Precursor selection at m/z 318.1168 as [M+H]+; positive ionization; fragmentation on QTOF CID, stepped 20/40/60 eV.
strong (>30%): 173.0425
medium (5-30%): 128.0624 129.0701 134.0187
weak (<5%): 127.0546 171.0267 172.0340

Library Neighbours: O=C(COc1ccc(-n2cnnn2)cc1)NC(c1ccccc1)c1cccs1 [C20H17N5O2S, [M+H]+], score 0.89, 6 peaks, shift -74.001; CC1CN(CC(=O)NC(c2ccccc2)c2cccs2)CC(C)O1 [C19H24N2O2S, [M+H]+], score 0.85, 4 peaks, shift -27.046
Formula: C17H19NO3S
Groups: ester, alcohol, methoxy, tertiary amine, benzene ring, pyrrolidine, thiophene
Smiles: COC(=O)C1CC(O)CN1Cc1cc(-c2ccccc2)cs1
